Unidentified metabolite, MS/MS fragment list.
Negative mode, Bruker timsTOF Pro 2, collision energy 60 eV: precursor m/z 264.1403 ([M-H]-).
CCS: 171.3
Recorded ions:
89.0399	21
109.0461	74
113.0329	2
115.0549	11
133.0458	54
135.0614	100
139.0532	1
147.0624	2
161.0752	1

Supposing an [M-H]- ion, M works out to 264.1403 + 1.0073 = 265.1476 Da.
Elemental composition C15H20FNO2 (-0.9 ppm, RDBE 6), picked from 10 formulas within 10 ppm.
Can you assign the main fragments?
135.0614 C9H8F-, loss of C6H11NO2
133.0458 C9H6F-, loss of C6H13NO2
115.0549 C9H7-, loss of C6H12FNO2
109.0461 C7H6F-, loss of C8H13NO2
89.0399 C7H5-, loss of C8H14FNO2
The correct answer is 3-{4-[(3-fluorophenyl)methyl]piperidin-1-yl}propanoic acid, C15H20FNO2, SMILES O=C(O)CCN1CCC(Cc2cccc(F)c2)CC1.
